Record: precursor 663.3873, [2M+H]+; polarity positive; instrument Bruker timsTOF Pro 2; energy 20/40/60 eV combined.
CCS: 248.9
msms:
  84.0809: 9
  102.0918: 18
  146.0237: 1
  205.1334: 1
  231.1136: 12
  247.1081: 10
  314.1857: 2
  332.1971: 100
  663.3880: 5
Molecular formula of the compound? C18H25N3O3. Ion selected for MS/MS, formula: C36H51N6O6+. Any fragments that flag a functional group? 84.0809 = tetrahydropyridinium (piperidine type). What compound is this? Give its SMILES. O=C(Nc1cccc(C(=O)N2CCCCC2)c1)N1CCCC(O)C1.
